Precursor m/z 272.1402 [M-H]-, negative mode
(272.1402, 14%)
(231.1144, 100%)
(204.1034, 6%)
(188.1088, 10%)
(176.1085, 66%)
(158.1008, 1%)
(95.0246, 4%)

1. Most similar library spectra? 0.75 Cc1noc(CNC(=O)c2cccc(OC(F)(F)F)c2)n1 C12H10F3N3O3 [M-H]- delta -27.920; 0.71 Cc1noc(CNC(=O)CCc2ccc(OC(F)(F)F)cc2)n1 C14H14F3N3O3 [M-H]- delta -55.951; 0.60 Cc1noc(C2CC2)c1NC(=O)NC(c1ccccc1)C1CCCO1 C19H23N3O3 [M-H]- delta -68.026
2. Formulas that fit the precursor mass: C15H19N3O2 (-0.9 ppm), C10H20ClN7 (+2.2 ppm), C10H19F4N3O (+3.8 ppm), C10H22F3N3S (-4.3 ppm), C13H24NO3P (-7.0 ppm); 15 CHNOPSFCl formulas within 10 ppm
3. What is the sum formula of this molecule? C15H19N3O2
4. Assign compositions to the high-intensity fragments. 188.1088 C12H14NO-; 176.1085 C11H14NO-; 95.0246 C4H3N2O-
5. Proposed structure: Cc1noc(CNC(=O)c2ccc(C(C)(C)C)cc2)n1
6. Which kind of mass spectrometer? Bruker timsTOF Pro 2
7. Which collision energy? 20 eV
8. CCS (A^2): 177.9
